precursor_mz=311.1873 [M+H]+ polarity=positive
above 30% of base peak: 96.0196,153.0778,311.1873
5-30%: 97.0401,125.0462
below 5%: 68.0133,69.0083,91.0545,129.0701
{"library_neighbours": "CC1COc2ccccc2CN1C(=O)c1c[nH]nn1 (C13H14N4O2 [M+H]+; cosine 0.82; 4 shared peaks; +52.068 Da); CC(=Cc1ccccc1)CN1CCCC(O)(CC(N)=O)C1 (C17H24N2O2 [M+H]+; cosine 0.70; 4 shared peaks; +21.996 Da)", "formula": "C18H22N4O", "diagnostic_ions": "91.0545 = benzyl/tropylium", "rdbe": "10", "smiles": "CCn1nncc1C(=O)N1CC2(CCCC2)C1c1ccccc1", "instrument": "Bruker timsTOF Pro 2", "collision_energy": "20/40/60 eV combined", "ccs": "175.2"}
